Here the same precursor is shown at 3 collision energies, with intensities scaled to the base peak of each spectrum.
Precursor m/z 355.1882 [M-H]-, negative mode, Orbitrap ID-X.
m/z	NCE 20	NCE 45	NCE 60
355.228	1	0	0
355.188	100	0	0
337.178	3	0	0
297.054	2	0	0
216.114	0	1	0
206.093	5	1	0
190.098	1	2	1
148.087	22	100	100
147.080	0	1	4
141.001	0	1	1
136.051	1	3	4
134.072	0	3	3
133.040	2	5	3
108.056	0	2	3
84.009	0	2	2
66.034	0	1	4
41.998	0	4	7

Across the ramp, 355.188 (C18H23N6O2-) is the base peak at the low end and 148.087 (C8H10N3-) at the high end.
Question: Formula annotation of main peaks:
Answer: 148.087 C8H10N3-
Question: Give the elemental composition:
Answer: C18H24N6O2
Question: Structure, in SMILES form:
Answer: CN(C)c1ncccc1C(=O)NCC1CCC(c2nc(C3CC3)n[nH]2)O1
